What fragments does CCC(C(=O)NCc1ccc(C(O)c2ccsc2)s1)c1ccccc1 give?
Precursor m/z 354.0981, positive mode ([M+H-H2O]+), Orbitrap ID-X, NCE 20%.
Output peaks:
high [over 30%]:
208.025 354.098 119.085
mid [5 to 30%]:
190.998 91.054 79.021
low [up to 5%]:
164.107
